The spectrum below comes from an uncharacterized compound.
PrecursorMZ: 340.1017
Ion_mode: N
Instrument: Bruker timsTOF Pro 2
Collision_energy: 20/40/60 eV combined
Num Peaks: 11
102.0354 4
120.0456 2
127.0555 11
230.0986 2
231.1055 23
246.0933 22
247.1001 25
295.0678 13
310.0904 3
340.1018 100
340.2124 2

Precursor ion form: [M-H]-
Formula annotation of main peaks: 295.0678 C17H13NO2S-; 127.0555 C10H7-; 102.0354 C7H4N-
Write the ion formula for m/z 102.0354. C7H4N-
Proposed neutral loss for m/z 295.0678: C2H5O
What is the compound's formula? C19H19NO3S
Count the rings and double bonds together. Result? 11
Inferred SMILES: O=S(=O)(CCO)c1ccc(NCc2ccc3ccccc3c2)cc1
